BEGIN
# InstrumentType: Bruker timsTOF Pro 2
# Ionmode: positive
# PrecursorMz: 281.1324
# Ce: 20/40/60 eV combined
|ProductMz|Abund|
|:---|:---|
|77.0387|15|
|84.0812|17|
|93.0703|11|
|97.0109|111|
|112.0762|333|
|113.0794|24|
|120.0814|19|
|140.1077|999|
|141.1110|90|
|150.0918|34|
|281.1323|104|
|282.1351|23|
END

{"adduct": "[M+H]+", "candidate_formulas": "C12H14F2N6 (+1.2 ppm), C14H20N2O2S (+2.1 ppm), C9H15F3N6O (-2.9 ppm), C12H22FO4P (+4.1 ppm), C16H21ClO2 (+7.6 ppm); 23 CHNOPSFCl formulas within 10 ppm", "formula": "C14H20N2O2S", "smiles": "N1(C2(C(=O)NCc3cccs3)CCC2)CCOCC1"}
